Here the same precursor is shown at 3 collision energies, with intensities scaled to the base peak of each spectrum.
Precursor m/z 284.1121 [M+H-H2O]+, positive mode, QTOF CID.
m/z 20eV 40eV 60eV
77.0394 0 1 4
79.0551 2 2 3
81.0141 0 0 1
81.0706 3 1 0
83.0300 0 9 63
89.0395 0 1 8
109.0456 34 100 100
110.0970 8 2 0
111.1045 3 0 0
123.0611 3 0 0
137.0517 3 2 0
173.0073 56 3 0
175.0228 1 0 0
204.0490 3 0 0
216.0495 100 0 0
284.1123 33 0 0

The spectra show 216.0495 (C9H11FNO2S+) as the strongest signal at low energy, with 109.0456 (C7H6F+) taking its place at high energy.
{"fragments": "216.0495 C9H11FNO2S+, 173.0073 C7H6FO2S+, 109.0456 C7H6F+", "formula": "C14H20FNO3S", "smiles": "Cc1c(F)cccc1S(=O)(=O)N(C)CC1(O)CCCC1", "name": "3-fluoro-N-[(1-hydroxycyclopentyl)methyl]-N,2-dimethylbenzene-1-sulfonamide"}
